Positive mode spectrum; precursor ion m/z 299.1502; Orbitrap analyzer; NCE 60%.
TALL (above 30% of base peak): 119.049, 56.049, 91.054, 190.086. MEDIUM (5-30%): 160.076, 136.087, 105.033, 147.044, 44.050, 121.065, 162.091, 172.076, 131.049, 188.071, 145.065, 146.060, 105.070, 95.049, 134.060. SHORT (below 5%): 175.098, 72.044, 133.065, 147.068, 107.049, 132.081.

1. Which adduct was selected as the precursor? [M+H]+
2. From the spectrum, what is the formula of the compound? C16H18N4O2
3. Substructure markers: 91.054 = benzyl/tropylium
4. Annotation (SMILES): Cc1cnc(NCCN2Cc3ccccc3OCC2=O)nc1
